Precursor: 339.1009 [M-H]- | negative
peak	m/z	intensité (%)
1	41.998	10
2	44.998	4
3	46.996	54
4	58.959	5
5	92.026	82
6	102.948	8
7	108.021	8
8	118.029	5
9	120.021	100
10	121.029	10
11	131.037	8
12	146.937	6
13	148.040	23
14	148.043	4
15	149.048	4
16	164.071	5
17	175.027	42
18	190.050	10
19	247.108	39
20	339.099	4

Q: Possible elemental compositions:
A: C14H22ClFO6 (-2.1 ppm), C15H20N2O5S (-3.3 ppm), C14H26FO2PS2 (-4.1 ppm); 42 CHNOPSFCl formulas within 5 ppm
Q: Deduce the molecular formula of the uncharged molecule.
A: C15H20N2O5S
Q: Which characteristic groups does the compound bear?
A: carboxylic acid; amide; methoxy; thioether; benzene ring
Q: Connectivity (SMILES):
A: c1cc(OC)ccc1C(=O)NCC(=O)NC(CCSC)C(=O)O
Q: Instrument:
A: Orbitrap ID-X, MSn scans merged into one pseudo-MS2
Q: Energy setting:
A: NCE 20/30/40/60 merged
